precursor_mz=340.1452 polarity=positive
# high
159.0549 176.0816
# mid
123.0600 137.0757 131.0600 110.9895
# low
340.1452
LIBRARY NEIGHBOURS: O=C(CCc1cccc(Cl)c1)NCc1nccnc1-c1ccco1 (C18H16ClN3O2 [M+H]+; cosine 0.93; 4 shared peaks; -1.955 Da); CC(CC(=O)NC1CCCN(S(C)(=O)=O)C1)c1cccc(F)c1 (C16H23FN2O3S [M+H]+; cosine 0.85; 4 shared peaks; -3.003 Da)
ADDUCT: [M+H]+
FORMULA: C19H18FN3O2
FRAGMENTS: 176.0816 C9H10N3O+; 159.0549 C9H7N2O+; 137.0757 C9H10F+; 131.0600 C8H7N2+; 123.0600 C8H8F+
RDBE: 12
SMILES: Cc1cc(CCC(=O)NCc2nccnc2-c2ccoc2)ccc1F
INSTRUMENT: Orbitrap ID-X
COLLISION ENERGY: NCE 30
